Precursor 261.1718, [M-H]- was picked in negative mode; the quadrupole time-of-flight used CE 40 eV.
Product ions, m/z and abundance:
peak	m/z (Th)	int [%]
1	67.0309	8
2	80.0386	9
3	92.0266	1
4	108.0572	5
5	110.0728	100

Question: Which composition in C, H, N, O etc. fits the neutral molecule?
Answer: C14H22N4O
Question: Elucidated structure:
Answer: CN(Cc1cc[nH]n1)C(=O)NCC1(C2CC2)CCC1
